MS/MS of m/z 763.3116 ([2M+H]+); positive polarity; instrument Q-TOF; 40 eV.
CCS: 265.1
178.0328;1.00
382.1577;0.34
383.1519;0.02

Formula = C21H23N3O2S
Smiles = Cn1c(=O)sc2cc(CN3CCN(C(=O)Cc4ccccc4)CC3)ccc21
